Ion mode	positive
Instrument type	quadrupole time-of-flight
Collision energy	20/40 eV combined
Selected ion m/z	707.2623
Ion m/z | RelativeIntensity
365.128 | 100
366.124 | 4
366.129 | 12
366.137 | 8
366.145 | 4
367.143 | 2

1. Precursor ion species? [2M+Na]+
2. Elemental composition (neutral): C19H19FN2O3
3. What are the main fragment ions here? 365.128 C19H19FN2NaO3+
